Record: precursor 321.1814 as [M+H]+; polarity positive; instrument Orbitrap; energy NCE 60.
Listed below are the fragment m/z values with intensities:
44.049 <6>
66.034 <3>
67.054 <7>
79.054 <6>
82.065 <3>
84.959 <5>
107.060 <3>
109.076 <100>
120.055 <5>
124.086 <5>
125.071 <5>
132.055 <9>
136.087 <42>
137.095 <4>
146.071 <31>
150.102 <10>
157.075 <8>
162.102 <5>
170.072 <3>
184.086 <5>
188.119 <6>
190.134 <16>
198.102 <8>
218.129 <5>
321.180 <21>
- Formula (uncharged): C18H20N6
- Can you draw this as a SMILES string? Cc1ccc(N2CC(N(C)c3nc4ccccc4nc3C)C2)nn1
